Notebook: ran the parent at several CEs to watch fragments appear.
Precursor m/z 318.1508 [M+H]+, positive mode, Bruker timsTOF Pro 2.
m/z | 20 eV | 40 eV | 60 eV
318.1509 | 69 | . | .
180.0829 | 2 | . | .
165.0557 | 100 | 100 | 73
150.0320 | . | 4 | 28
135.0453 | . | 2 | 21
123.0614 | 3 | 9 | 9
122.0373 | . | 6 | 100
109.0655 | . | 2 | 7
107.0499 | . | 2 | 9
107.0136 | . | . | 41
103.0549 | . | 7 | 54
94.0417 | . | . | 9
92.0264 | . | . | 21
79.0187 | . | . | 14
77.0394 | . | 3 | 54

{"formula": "C18H20FNO3", "smiles": "COc1ccc(C(=O)N(C)CCc2ccccc2F)c(OC)c1"}
